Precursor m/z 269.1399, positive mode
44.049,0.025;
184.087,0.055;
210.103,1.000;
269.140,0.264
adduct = [M+H]+
neutral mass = 268.1324
formula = C15H16N4O
fragments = 210.103 C13H12N3+, 184.087 C11H10N3+
groups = amide; nitrile; benzene ring; pyrazole
smiles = CC(=O)NC(C)c1cnn(-c2ccc(C#N)cc2)c1C
instrument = Orbitrap ID-X
collision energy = NCE 20%
